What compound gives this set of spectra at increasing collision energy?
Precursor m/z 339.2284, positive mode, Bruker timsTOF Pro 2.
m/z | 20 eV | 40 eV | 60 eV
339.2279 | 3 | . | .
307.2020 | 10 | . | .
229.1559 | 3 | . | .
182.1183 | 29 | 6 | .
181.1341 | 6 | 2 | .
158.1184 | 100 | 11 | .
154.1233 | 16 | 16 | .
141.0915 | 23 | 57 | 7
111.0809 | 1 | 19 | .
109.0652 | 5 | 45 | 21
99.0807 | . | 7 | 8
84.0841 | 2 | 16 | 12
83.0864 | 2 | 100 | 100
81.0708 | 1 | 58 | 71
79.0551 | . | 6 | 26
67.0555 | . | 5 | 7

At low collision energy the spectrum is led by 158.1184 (C8H16NO2+); at high energy, 83.0864 (C6H11+) takes over.
Adduct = [M+H]+
Fragments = 307.2020 C17H27N2O3+, 182.1183 C10H16NO2+, 158.1184 C8H16NO2+, 154.1233 C9H16NO+, 141.0915 C8H13O2+, 111.0809 C7H11O+, 109.0652 C7H9O+, 83.0864 C6H11+
Formula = C18H30N2O4
Smiles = COC(=O)CC1(NC(=O)C(C)NC(=O)C2CCCCC2)CCCC1
